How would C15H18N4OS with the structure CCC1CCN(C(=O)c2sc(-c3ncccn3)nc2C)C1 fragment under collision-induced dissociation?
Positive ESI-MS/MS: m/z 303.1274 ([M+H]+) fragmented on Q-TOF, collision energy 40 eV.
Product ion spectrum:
(70.996, 8%)
(83.086, 2%) (C6H11+)
(98.097, 4%) (C6H12N+)
(98.991, 6%)
(100.113, 5%) (C6H14N+)
(101.006, 3%)
(106.041, 18%)
(123.002, 8%) (C5H3N2S+)
(126.092, 3%) (C7H12NO+)
(176.029, 68%) (C8H6N3S+)
(178.044, 15%) (C8H8N3S+)
(191.051, 4%)
(204.023, 100%) (C9H6N3OS+)
(206.039, 3%) (C9H8N3OS+)
(233.050, 2%) (C10H9N4OS+)
(303.128, 47%) (C15H19N4OS+)
CCS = 172.2
